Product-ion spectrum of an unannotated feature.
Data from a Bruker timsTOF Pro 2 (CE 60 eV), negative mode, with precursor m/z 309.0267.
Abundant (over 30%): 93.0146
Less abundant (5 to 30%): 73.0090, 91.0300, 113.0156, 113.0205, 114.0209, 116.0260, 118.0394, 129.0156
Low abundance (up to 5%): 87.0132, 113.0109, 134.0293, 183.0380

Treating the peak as [M-H]- leaves a neutral of 309.0267 + 1.0073 = 310.0340 Da.
Accurate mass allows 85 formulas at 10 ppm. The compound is C12H8F2N4O2S (+1.2 ppm, 10 rings plus double bonds).
Working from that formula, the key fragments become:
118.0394 C6H4N3-, loss of C6H3F2NO2S
116.0260 C6H2N3-, loss of C6H5F2NO2S
113.0205 C6H3F2-, loss of C6H4N4O2S
93.0146 C6H2F-, loss of C6H5FN4O2S
Proposed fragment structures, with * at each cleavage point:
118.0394 *c1nc2ccccn2n1
116.0260 *c1nc2ccccn2n1
113.0205 *c1c(F)cccc1F
The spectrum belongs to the C12H8F2N4O2S compound O=S(=O)(Nc1nc2ccccn2n1)c1c(F)cccc1F.
